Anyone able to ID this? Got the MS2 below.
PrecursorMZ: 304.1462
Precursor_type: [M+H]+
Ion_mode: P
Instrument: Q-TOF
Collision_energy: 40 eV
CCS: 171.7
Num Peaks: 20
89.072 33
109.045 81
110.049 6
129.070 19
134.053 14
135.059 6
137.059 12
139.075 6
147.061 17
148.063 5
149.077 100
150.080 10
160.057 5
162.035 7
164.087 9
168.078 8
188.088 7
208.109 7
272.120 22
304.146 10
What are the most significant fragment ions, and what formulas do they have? 272.120 C15H15FN3O+; 168.078 C7H10N3O2+; 164.087 C10H11FN+; 149.077 C10H10F+; 147.061 C10H8F+; 134.053 C9H7F+; 129.070 C10H9+; 109.045 C7H6F+. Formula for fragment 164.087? C10H11FN+. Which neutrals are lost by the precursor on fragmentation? CH4O (methanol) to 272.120. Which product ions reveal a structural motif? 109.045 = fluorobenzyl. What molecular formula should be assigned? C16H18FN3O2. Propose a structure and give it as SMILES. COCc1nc(O)cc(N2CCCC2c2ccc(F)cc2)n1.
